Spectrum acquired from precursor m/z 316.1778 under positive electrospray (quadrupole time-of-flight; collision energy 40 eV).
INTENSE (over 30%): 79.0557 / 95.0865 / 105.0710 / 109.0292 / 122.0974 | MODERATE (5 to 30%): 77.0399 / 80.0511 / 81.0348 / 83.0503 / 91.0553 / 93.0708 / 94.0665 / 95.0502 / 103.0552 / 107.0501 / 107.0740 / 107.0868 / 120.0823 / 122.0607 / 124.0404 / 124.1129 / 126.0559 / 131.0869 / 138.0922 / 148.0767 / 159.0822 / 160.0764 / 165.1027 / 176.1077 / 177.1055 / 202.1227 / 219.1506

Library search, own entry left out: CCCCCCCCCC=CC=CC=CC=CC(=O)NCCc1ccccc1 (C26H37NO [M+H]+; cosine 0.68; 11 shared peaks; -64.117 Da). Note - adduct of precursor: [M+H]+. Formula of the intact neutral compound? C16H21N5O2. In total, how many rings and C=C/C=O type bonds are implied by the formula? 9. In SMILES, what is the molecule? C(=O)(NC1CCC2(CC1)CC2N)c1ccc(Cn2ccnn2)o1.
